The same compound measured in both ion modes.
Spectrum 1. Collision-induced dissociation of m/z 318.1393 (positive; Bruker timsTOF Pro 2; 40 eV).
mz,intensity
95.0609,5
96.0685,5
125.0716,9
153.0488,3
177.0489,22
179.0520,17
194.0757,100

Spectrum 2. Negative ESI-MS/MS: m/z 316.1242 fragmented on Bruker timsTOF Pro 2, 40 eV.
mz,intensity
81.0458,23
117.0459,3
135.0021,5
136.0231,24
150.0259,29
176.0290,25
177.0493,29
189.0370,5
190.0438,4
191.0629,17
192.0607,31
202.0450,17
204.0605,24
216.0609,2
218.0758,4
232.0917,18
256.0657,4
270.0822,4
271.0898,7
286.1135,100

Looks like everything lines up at 317.1320 from 318.1393 as [M+H]+; 317.1315 from 316.1242 as [M-H]- neutral.
Question: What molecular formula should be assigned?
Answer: C15H19N5OS
Question: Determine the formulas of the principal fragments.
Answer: from the [M-H]- precursor, 286.1135 C14H16N5S-, 192.0607 C9H10N3S-, 177.0493 C9H9N2S-, 176.0290 C8H6N3S-, 150.0259 C7H6N2S-
Question: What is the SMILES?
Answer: CCc1cc2c(NC(CO)c3ccnn3C)nc(C)nc2s1
